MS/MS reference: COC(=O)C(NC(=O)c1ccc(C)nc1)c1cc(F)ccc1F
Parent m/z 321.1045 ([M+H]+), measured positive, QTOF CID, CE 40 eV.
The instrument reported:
92.0499 14 C6H6N+
93.0576 21 C6H7N+
94.0650 8 C6H8N+
122.0604 23 C7H8NO+
147.0559 39
213.0825 7 C13H10FN2+
216.0624 5
233.0890 9 C13H11F2N2+
241.0778 26
243.0741 13 C14H9F2N2+
246.0608 6 C13H8F2N2O+
261.0844 100 C14H11F2N2O+
Collision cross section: 179.3
